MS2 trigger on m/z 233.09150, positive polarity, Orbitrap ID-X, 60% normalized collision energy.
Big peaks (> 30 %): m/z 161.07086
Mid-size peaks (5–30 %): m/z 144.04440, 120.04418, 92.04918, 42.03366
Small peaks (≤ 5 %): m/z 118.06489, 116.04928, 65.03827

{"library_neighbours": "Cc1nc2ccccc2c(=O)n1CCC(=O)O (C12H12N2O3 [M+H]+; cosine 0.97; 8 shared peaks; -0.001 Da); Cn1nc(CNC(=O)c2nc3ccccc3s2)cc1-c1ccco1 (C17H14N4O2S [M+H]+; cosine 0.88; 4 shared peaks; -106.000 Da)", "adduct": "[M+H]+", "neutral_mass": "232.0848", "candidate_formulas": "C8H16F3O2P (+1.0 ppm), C7H13ClN6O (+1.2 ppm), C10H14F2N2S (-1.5 ppm), C12H12N2O3 (-2.5 ppm); 7 CHNOPSFCl formulas within 5 ppm", "formula": "C12H12N2O3", "fragments": "161.07086 C9H9N2O+, 144.04440 C9H6NO+", "smiles": "Cc1nc2ccccc2c(=O)n1C(C)C(=O)O"}
